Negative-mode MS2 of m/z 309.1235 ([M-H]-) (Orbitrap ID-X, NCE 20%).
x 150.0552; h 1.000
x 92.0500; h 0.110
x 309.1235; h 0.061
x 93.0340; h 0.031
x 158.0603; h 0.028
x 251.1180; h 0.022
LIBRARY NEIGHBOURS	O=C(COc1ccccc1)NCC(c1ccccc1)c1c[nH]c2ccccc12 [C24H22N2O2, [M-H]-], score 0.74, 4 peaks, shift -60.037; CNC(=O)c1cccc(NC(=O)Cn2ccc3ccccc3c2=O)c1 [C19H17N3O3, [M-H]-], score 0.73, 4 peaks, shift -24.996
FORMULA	C18H18N2O3
PRECURSOR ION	C18H17N2O3-
GROUPS	amide; lactam; benzene ring
SMILES	O=C(COc1ccccc1)NC1CC(=O)N(c2ccccc2)C1
